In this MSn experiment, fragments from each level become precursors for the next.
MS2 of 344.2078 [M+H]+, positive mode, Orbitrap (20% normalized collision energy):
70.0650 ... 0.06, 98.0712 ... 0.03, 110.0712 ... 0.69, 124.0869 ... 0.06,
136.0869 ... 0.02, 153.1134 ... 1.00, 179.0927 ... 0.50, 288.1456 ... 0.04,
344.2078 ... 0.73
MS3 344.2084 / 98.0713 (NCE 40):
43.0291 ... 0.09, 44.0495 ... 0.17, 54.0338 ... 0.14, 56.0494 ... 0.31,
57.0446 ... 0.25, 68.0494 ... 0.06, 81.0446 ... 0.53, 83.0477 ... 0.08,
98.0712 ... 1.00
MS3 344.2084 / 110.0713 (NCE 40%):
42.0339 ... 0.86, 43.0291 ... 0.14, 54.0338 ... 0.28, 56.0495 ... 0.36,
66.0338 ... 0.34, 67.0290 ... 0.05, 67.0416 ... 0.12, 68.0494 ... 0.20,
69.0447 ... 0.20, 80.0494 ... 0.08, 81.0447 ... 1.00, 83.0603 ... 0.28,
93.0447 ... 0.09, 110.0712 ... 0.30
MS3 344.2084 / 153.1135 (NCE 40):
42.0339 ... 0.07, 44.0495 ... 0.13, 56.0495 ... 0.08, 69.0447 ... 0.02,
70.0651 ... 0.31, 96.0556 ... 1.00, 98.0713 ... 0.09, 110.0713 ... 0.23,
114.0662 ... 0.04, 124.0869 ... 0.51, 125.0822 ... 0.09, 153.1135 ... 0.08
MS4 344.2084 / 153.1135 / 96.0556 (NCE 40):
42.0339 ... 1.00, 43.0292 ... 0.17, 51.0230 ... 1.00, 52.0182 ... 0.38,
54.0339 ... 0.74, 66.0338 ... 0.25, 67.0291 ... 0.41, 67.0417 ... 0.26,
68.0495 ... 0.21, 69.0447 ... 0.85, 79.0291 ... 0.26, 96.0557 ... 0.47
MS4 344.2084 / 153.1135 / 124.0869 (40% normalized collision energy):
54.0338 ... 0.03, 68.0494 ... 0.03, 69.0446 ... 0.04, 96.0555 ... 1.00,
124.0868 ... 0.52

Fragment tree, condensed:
C18H26N5O2+, minus C14H18N2O2 gives C4H8N3+
C18H26N5O2+, minus C13H18N2O2 gives C5H8N3+
C18H26N5O2+, minus C11H13NO2 gives C7H13N4+, minus C3H7N gives C4H6N3+
C18H26N5O2+, minus C11H13NO2 gives C7H13N4+, minus CH3N gives C6H10N3+
Formula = C18H25N5O2
Smiles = CCC(C)Oc1ccc(NC(=O)N2CCCn3nc(N)cc3C2)cc1
